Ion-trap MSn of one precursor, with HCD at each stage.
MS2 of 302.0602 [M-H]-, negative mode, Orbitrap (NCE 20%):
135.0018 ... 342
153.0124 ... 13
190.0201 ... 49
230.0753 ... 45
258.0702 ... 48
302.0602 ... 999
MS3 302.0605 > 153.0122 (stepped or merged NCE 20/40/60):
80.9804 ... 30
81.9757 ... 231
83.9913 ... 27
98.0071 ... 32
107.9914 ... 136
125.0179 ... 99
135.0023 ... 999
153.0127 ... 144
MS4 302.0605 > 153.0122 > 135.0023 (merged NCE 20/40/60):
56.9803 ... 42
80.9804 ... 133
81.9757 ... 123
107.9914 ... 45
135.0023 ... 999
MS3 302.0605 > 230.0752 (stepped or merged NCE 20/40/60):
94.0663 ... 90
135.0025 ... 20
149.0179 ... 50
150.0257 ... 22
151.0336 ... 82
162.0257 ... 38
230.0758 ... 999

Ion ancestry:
C14H12N3O3S- -(C2O3)-> C12H12N3S-
What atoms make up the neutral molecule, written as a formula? C14H13N3O3S
Proposed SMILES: O=C(O)C1CC2CCC1N2C(=O)c1ncnc2ccsc12
